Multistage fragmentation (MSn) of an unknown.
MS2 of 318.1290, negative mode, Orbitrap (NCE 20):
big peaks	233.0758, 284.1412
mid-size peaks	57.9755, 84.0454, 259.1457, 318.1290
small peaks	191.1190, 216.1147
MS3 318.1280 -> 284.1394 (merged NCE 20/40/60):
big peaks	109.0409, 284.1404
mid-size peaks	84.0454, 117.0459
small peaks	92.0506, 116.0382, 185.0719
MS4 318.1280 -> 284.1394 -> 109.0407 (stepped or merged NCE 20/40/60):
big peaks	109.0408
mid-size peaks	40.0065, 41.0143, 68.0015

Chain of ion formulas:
C16H20N3O2S- -(H2S)-> C16H18N3O2-
1. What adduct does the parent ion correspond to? [M-H]-
2. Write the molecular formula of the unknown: C16H21N3O2S
3. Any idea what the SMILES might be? CC(C)(C)NC(=O)c1ccc(NC(=S)NC(=O)C2CC2)cc1
